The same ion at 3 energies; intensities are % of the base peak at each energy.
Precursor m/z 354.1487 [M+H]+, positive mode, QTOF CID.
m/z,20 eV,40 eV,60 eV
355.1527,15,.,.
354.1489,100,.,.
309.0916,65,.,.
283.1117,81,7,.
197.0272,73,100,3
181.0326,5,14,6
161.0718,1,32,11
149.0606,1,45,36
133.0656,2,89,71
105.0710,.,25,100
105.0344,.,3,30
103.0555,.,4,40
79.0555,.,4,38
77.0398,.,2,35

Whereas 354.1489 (C16H24N3O4S+) is the most intense fragment under gentle conditions, 105.0710 (C8H9+) prevails under harsh ones.
Fragments: 309.0916 C14H17N2O4S+, 283.1117 C13H19N2O3S+, 197.0272 C9H9O3S+, 181.0326 C9H9O2S+, 133.0656 C9H9O+, 105.0710 C8H9+, 105.0344 C7H5O+, 103.0555 C8H7+
Formula: C16H23N3O4S
Smiles: CCNC(=O)N1CCC(NS(=O)(=O)c2ccc3c(c2)CCCO3)C1
